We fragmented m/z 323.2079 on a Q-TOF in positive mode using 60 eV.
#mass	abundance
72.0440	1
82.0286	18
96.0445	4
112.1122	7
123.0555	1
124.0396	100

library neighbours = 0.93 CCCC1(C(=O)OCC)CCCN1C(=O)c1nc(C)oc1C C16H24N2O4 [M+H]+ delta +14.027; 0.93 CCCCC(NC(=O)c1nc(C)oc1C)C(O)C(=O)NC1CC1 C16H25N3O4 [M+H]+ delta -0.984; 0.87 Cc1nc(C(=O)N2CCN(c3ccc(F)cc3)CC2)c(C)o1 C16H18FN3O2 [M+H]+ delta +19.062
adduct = [M+H]+
formula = C16H26N4O3
fragments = 124.0396 C6H6NO2+; 112.1122 C7H14N+; 82.0286 C4H4NO+
smiles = Cc1nc(C(=O)NC(C)C(=O)NCCN2CCCCC2)c(C)o1
